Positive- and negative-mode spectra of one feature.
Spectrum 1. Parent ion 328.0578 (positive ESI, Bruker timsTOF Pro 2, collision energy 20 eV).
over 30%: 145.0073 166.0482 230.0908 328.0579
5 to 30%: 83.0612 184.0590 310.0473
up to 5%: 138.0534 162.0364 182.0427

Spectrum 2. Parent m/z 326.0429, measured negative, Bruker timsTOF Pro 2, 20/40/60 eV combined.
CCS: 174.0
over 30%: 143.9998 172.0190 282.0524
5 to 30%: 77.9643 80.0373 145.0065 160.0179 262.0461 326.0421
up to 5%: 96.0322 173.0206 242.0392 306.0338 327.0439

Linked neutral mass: 327.0505 from 328.0578 as [M+H]+; 327.0502 from 326.0429 as [M-H]-
- Formula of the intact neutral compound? C10H12F3N3O4S
- Annotate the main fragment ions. from the [M-H]- precursor, 282.0524 C9H11F3N3O2S-, 262.0461 C9H10F2N3O2S-, 172.0190 C5H6N3O2S-, 77.9643 NO2S-
- Write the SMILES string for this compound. Cc1[nH]ncc1S(=O)(=O)N1CC(C(=O)O)C(C(F)(F)F)C1
